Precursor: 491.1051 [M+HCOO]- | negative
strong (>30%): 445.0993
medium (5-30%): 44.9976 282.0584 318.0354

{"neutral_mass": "446.1067", "candidate_formulas": "C22H23ClN2O4S (+0.4 ppm), C20H25ClF2N2OS2 (+0.9 ppm), C11H21F2N8O5PS (+1.7 ppm), C17H18ClF3N6O3 (-2.7 ppm), C13H23ClN4O11 (+3.8 ppm); 167 CHNOPSFCl formulas within 5 ppm", "formula": "C22H23ClN2O4S", "groups": "amide, sulfone, benzene ring, indole, aryl chloride", "smiles": "O1CCCC1CNC(=O)Cn1cc(S(=O)(=O)Cc2ccccc2Cl)c2ccccc21", "instrument": "Orbitrap ID-X", "collision_energy": "NCE 20"}
